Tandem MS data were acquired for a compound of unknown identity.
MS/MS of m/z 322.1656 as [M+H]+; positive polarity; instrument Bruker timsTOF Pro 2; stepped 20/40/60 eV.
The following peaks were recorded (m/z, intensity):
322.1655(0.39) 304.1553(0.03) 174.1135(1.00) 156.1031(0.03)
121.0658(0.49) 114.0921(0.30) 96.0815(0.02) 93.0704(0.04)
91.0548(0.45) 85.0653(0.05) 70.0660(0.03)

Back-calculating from [M+H]+, 322.1656 - 1.0073 yields a neutral mass of 321.1583 Da.
Entry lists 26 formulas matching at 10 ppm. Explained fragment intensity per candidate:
C10H23N7O3S 0.0 ppm, 100%
C17H23NO5 +2.2 ppm, 100%
C11H24N5O4P +5.4 ppm, 100%
Tied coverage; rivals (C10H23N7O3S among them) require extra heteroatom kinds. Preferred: C17H23NO5, +2.2 ppm, RDBE 7.
Product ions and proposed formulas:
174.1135 C8H16NO3+, loss of C9H8O2
121.0658 C8H9O+, loss of C9H15NO4
114.0921 C6H12NO+, loss of C11H12O4
91.0548 C7H7+, loss of C10H17NO5; benzyl/tropylium
85.0653 C5H9O+, loss of C12H15NO4
Substructure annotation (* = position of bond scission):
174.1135 *N(CCC(=O)O)CC1CCCO1
121.0658 *Cc1ccccc1OC
114.0921 *CN(*)CC1CCCO1
91.0548 *Cc1ccccc1*
We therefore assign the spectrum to COc1ccccc1CC(=O)N(CCC(=O)O)CC1CCCO1, a compound of formula C17H23NO5.
Because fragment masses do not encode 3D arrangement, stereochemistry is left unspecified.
